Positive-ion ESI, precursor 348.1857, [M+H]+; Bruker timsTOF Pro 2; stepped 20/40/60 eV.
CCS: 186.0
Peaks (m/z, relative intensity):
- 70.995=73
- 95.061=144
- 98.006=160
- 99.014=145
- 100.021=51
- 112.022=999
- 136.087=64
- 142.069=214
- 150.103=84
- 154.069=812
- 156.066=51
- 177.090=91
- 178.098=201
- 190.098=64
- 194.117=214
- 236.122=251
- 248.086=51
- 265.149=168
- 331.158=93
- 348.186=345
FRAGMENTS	236.122 C12H18N3S+; 194.117 C9H14N4O+; 178.098 C9H12N3O+; 154.069 C8H12NS+; 142.069 C7H12NS+; 112.022 C5H6NS+; 99.014 C4H5NS+; 98.006 C4H4NS+
FORMULA	C17H25N5OS
RDBE	8
GROUPS	lactam, secondary amine, pyrazole, thiazole
SMILES	CC(C)Cc1ncc(CNC2CCC(=O)NC2c2cnn(C)c2)s1
